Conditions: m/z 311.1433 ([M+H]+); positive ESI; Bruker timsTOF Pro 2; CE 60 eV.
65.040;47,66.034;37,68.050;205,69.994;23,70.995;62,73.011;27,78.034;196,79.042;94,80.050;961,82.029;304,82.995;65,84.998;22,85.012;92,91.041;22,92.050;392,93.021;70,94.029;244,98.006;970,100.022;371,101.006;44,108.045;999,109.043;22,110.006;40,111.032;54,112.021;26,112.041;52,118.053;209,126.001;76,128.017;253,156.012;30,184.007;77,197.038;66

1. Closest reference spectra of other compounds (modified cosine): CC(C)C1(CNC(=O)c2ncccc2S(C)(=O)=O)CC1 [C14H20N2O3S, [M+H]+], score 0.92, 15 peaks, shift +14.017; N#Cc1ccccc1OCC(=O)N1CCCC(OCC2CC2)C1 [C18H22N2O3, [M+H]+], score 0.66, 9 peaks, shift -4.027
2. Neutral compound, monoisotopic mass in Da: 310.1351
3. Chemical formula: C15H22N2O3S
4. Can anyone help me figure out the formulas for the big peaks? 108.045 C6H6NO+; 100.022 C4H6NS+; 98.006 C4H4NS+; 92.050 C6H6N+; 80.050 C5H6N+
5. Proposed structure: CN(C(=O)c1ncccc1S(C)(=O)=O)C1CCCCCC1
6. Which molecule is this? N-cycloheptyl-3-methanesulfonyl-N-methylpyridine-2-carboxamide
